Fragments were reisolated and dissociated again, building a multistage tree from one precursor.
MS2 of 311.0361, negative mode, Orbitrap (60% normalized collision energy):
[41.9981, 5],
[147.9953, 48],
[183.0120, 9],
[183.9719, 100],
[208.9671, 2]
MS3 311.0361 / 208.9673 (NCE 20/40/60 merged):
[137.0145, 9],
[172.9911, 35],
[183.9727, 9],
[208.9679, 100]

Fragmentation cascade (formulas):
C14H13Cl2N2O2-, minus C5H10O2 gives C9H3Cl2N2-
Question: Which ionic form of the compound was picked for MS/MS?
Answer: [M-H]-
Question: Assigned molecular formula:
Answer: C14H14Cl2N2O2
Question: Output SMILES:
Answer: CC1(NC(=O)c2cc3c(Cl)c(Cl)ccc3[nH]2)CCOC1
